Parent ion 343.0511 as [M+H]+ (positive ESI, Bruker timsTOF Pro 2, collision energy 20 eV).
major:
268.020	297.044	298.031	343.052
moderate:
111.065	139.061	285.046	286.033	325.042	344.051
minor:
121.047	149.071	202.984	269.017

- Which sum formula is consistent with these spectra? C12H11FN4O5S
- What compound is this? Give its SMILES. C(N)(=O)Cn1cc(NS(=O)(=O)c2cc(F)cc(C(=O)O)c2)cn1
- What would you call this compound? 3-{[1-(carbamoylmethyl)-1H-pyrazol-4-yl]sulfamoyl}-5-fluorobenzoic acid
